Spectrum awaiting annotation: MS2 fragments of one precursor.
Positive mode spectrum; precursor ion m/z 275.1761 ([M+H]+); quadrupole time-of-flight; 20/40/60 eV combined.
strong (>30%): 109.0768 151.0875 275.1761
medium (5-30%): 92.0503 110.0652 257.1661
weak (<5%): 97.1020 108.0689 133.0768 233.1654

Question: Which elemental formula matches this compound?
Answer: C16H22N2O2
Question: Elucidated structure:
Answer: CC(=O)Nc1cccc(NC(=O)CC2CCCCC2)c1
Question: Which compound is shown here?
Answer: 2-cyclohexyl-N-(3-acetamidophenyl)acetamide
